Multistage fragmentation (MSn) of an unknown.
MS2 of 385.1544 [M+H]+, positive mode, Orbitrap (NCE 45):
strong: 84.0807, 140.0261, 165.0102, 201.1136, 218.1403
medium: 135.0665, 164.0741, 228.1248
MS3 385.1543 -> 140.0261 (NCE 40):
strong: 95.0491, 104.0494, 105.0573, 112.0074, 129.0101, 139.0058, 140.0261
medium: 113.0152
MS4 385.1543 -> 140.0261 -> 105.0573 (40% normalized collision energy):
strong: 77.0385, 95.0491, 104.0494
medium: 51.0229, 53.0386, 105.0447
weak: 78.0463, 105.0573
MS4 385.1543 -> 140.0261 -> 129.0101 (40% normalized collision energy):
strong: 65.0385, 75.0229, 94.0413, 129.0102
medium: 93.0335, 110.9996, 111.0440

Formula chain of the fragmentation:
C19H22ClN6O+ -(C12H15N5O)-> C7H7ClN+ -(Cl)-> C7H7N+
1. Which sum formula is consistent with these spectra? C19H21ClN6O
2. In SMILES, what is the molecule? O=C(CNc1cccc(Cl)c1)NC1CCCN(c2ncnc3[nH]ccc23)C1
3. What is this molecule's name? BTK IN-1
